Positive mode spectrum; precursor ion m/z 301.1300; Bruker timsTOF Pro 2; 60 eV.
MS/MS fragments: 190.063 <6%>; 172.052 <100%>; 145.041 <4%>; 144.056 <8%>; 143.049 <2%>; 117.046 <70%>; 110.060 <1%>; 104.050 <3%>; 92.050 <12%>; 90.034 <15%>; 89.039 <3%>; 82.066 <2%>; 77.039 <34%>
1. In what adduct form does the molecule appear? [M+H]+
2. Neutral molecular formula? C15H16N4O3
3. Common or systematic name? 1-(1-phenyl-1H-1,2,4-triazole-3-carbonyl)piperidine-4-carboxylic acid
4. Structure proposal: n1cn(-c2ccccc2)nc1C(=O)N1CCC(C(=O)O)CC1
